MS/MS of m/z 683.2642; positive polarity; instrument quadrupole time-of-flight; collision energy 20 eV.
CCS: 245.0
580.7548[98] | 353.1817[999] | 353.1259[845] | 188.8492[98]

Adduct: [2M+Na]+
Neutral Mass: 330.1380
Formula: C18H19FN2O3
Rdbe: 10
